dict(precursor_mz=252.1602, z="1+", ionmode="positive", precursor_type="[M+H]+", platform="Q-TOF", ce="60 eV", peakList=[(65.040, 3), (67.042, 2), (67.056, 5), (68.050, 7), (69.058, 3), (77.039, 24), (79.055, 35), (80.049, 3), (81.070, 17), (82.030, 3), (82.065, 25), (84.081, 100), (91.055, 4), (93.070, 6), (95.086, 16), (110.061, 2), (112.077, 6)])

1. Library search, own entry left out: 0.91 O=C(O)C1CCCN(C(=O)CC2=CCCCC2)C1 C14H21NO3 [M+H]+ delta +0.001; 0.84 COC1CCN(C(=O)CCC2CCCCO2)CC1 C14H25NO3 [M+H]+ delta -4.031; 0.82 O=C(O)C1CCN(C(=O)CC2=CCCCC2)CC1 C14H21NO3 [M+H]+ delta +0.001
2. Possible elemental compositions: C7H21N7OS (+0.4 ppm), C14H21NO3 (+3.1 ppm), C12H23F2NS (+4.0 ppm), C12H18FN5 (-6.8 ppm), C8H22N5O2P (+7.2 ppm); 8 CHNOPSFCl formulas within 10 ppm
3. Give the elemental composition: C14H21NO3
4. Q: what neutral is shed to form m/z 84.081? C9H12O3
5. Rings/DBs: 5
6. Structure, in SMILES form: CC1(C(=O)O)CCN(C(=O)CC2=CCCCC2)C1
7. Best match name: 1-[2-(cyclohex-1-en-1-yl)acetyl]-3-methylpyrrolidine-3-carboxylic acid
